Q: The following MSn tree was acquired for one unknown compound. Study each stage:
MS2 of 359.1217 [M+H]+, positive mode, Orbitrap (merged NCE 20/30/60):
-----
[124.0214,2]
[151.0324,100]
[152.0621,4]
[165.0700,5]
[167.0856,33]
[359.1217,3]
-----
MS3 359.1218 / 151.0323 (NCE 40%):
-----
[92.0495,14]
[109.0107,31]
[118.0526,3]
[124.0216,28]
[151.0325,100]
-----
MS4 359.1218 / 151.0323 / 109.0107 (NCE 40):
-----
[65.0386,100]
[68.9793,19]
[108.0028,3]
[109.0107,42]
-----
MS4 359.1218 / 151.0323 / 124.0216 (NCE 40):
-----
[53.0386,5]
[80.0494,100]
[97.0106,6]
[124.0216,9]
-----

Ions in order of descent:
C22H19N2OS+, minus C15H12O gives C7H7N2S+, minus CH2N2 gives C6H5S+
C22H19N2OS+, minus C15H12O gives C7H7N2S+, minus CHN gives C6H6NS+
FORMULA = C22H18N2OS
SMILES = O=C(CC(c1ccccc1)c1ccccc1)Nc1nc2ccccc2s1
NAME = IGS-1.76
